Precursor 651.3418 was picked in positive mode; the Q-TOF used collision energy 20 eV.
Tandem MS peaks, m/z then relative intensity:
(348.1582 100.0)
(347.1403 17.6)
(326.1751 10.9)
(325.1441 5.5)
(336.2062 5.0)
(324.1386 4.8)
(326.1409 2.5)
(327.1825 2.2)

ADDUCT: [2M+H]+
NEUTRAL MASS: 325.1678
FORMULA: C20H23NO3
